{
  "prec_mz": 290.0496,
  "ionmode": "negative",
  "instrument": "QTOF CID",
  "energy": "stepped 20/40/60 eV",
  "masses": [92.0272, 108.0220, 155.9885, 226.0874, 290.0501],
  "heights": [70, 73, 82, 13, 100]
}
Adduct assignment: [M-H]-
Neutral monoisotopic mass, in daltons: 291.0565
Candidate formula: C14H13NO4S
Peak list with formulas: 155.9885 C6H4O3S-, 92.0272 C6H4O-
Write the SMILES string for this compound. NC(=O)c1cccc(CS(=O)(=O)c2ccc(O)cc2)c1
